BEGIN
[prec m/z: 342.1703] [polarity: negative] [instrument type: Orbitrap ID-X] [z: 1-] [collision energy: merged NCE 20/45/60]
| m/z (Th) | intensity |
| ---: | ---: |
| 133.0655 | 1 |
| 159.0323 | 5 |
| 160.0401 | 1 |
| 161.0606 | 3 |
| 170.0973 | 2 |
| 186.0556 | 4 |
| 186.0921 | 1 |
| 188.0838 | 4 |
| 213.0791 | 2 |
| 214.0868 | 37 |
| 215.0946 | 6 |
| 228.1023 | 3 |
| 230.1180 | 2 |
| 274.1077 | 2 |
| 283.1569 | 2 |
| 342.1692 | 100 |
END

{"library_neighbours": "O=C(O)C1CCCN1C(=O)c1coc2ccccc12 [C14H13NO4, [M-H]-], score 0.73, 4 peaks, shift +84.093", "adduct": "[M-H]-", "neutral_mass": "343.1784", "candidate_formulas": "C12H29N3O6S (-0.4 ppm), C13H22FN7O3 (+2.2 ppm), C20H25NO4 (-2.3 ppm); 20 CHNOPSFCl formulas within 5 ppm", "formula": "C20H25NO4", "class": "Phenol ethers / Anisoles", "smiles": "N#CC1(c2ccc(OC)c(OC3CCCC3)c2)CCC(C(=O)O)CC1", "name": "Cilomilast"}
